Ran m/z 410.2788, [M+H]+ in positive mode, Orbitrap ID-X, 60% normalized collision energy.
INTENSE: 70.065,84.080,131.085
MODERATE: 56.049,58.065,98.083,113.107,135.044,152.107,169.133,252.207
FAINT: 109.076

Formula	C25H35N3O2
Smiles	C1CC(OCC#CCN2CCN(C)CC2)CCN1C(=O)C1CCCc2ccccc21
